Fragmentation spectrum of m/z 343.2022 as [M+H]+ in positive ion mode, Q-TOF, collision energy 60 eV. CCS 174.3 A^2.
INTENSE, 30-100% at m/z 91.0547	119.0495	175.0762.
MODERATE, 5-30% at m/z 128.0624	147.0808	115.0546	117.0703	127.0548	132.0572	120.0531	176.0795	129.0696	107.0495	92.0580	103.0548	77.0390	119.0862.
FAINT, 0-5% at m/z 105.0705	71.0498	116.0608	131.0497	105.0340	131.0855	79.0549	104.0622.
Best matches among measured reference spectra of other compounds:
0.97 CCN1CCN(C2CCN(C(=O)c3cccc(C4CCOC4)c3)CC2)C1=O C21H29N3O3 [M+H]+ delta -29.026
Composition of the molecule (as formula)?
C20H26N2O3
Which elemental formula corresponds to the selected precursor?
C20H27N2O3+
Main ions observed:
175.0762 C11H11O2+, 147.0808 C10H11O+, 128.0624 C10H8+, 127.0548 C10H7+, 119.0495 C8H7O+, 117.0703 C9H9+, 115.0546 C9H7+, 91.0547 C7H7+
Proposed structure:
O=C(c1cccc(C2CCOC2)c1)N1CCCN(C(=O)C2CC2)CC1
